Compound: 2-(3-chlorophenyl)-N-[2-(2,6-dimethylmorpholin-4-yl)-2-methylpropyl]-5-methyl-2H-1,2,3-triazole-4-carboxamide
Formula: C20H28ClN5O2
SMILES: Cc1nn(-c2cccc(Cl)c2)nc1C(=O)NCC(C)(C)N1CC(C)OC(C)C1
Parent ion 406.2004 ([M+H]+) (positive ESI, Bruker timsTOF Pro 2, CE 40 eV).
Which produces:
(98.097 6) = C6H12N+; (116.107 12) = C6H14NO+; (220.028 100) = C10H7ClN3O+; (291.101 9) = C14H16ClN4O+.
